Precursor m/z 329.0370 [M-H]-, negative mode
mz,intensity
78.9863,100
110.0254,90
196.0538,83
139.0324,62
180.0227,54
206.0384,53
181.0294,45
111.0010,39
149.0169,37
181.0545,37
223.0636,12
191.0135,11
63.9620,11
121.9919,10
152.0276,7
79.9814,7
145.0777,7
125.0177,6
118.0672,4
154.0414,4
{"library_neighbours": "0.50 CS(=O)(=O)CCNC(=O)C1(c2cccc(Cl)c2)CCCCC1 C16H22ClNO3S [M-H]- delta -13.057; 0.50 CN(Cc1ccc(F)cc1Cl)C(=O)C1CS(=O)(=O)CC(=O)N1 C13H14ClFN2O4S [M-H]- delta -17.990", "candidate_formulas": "C13H15ClN2O4S (+0.5 ppm), C15H11F4O2P (+3.0 ppm), C11H8F2N4O6 (+9.4 ppm); 106 CHNOPSFCl formulas within 10 ppm", "formula": "C13H15ClN2O4S", "smiles": "CN(Cc1ccc(Cl)cc1)C(=O)C1CS(=O)(=O)CC(=O)N1", "instrument": "Bruker timsTOF Pro 2", "collision_energy": "40 eV", "ccs": "247.0"}
